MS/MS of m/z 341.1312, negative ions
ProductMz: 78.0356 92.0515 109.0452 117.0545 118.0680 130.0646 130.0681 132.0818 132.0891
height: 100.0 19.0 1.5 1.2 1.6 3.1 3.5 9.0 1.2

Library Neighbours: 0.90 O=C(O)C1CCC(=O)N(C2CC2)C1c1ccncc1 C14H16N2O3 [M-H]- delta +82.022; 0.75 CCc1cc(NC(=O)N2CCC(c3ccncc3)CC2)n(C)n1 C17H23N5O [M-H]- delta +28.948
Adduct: [M-H]-
Neutral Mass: 342.1380
Formula: C19H19FN2O3
Fragments: 132.0818 C9H10N-; 130.0646 C9H8N-
Smiles: C(Cc1ccc(F)cc1)N1C(=O)CCC(C(=O)O)C1c1ccncc1
Name: 1-[2-(4-fluorophenyl)ethyl]-6-oxo-2-(pyridin-4-yl)piperidine-3-carboxylic acid
Instrument: Bruker timsTOF Pro 2
Collision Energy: 60 eV
Ccs: 180.0
